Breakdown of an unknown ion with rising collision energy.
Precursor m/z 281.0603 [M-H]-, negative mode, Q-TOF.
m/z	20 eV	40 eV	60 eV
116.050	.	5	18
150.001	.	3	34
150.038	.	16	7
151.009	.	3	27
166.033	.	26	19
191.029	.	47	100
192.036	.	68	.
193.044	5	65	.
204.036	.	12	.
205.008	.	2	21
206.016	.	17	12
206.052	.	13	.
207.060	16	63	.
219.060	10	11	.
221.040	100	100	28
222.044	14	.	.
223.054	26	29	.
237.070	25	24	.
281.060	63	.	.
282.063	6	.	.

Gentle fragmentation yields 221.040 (C10H9N2O2S-) as the main ion, while stronger fragmentation makes 191.029 (C9H7N2OS-) the main ion.
Q: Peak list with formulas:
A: 237.070 C11H13N2O2S-, 223.054 C10H11N2O2S-, 221.040 C10H9N2O2S-, 219.060 C11H11N2OS-, 207.060 C10H11N2OS-, 206.052 C10H10N2OS-, 206.016 C9H6N2O2S-, 205.008 C9H5N2O2S-
Q: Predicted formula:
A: C12H14N2O4S
Q: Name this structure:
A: 2-({5-ethyl-6-methyl-4-oxo-1H,4H-thieno[2,3-d]pyrimidin-2-yl}methoxy)acetic acid
Q: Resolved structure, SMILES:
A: CCc1c(C)sc2[nH]c(COCC(=O)O)nc(=O)c12
